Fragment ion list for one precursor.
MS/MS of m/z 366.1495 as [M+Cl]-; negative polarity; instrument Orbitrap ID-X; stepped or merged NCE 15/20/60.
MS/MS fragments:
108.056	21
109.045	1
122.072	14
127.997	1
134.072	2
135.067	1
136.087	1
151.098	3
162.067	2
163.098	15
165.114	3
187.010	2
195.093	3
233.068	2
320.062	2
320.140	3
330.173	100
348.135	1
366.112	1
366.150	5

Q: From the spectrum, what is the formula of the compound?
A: C17H22FN5O
Q: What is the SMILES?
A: c1(C2CCN(CC(=O)NCc3ccc(C)c(F)c3)C2)n[nH]c(C)n1
